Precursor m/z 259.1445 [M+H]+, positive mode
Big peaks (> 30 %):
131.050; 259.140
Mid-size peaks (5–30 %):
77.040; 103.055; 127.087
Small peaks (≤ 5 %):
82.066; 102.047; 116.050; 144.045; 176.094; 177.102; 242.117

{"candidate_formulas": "C15H18N2O2 (+1.5 ppm), C10H19ClN6 (+4.8 ppm), C13H23O3P (-4.9 ppm); 13 CHNOPSFCl formulas within 10 ppm", "formula": "C15H18N2O2", "smiles": "CC1CN(Cc2coc3ccccc23)CC1C(N)=O", "instrument": "Bruker timsTOF Pro 2", "collision_energy": "stepped 20/40/60 eV", "ccs": "159.6"}
